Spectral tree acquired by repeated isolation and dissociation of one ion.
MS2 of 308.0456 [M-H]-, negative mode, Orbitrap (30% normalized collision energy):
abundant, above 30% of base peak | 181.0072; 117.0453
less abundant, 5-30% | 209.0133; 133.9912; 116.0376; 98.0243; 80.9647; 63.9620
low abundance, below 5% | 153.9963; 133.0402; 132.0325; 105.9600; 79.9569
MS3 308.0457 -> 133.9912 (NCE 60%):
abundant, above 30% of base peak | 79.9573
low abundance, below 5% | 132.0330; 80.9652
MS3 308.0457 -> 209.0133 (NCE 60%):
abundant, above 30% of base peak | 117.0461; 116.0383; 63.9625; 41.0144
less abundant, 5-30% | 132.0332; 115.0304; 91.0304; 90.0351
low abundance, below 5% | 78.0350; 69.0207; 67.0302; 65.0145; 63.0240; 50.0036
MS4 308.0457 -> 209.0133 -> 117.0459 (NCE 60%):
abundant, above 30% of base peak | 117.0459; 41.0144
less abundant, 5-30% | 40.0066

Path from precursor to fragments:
C11H10N5O4S- -(C8H6N4O)-> C3H4NO3S-
C11H10N5O4S- -(C4H5NO2)-> C7H5N4O2S-
Formula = C11H11N5O4S
Smiles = O=C(O)C1(NS(=O)(=O)c2ccc(-n3cnnn3)cc2)CC1
